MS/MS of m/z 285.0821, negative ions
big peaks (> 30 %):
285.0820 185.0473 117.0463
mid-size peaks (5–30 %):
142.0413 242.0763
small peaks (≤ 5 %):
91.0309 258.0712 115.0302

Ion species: [M-H]-. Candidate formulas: C6H16ClFN8S (+0.9 ppm), C14H14N4OS (+1.9 ppm), C10H19FO6S (+2.6 ppm), C19H11FN2 (-4.4 ppm), C10H22O5S2 (-5.2 ppm); 38 CHNOPSFCl formulas within 10 ppm. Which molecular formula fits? C14H14N4OS. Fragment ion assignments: 142.0413 C8H4N3-; 117.0463 C7H5N2-. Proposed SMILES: s1c(NC(=O)c2ccc3nccn3c2)nc(CC)c1C. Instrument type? Bruker timsTOF Pro 2. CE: 20/40/60 eV combined. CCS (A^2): 170.7.
